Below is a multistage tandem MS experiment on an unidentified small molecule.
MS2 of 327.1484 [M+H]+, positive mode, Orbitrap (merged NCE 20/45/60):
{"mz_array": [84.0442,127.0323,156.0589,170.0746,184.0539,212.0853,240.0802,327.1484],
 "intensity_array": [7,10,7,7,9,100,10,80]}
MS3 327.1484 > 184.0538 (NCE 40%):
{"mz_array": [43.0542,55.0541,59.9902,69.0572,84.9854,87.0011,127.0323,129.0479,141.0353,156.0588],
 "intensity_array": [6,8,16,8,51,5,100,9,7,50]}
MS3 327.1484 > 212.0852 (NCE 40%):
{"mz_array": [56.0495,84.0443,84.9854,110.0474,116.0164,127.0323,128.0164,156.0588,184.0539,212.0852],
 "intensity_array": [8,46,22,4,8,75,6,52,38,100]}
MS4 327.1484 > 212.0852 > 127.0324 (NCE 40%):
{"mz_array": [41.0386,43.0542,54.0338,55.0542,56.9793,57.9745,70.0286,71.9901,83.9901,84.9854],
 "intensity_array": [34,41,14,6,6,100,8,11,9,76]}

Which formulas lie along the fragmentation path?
C14H23N4O3S+ -(C7H13NO2)-> C7H10N3OS+
C14H23N4O3S+ -(C5H9NO2)-> C9H14N3OS+ -(C4H7NO)-> C5H7N2S+
Formula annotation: C14H22N4O3S
Can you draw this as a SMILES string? CC(C)c1nnc(N2CCOC(C(=O)N3CCOCC3)C2)s1
